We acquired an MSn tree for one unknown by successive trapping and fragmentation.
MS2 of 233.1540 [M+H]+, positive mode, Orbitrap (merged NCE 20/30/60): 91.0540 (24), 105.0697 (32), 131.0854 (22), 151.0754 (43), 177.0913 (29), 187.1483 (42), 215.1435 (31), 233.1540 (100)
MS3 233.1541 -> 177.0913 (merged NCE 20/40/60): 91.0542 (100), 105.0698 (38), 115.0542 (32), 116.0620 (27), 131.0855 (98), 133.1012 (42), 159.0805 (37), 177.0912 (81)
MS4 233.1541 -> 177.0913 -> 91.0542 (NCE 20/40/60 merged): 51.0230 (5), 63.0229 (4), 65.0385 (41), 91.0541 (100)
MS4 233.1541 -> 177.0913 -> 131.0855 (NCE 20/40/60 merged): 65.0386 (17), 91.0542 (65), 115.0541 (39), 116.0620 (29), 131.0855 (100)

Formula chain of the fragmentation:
C15H21O2+ -(C4H8)-> C11H13O2+ -(C4H6O2)-> C7H7+
C15H21O2+ -(C4H8)-> C11H13O2+ -(CH2O2)-> C10H11+
Formula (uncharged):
C15H20O2
Chemical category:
Terpene lactones
Propose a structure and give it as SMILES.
C=C1CCCC2(C)CC3OC(=O)C(C)=C3CC12
What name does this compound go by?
Atractylenolide II
Identify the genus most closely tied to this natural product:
Atractylodes
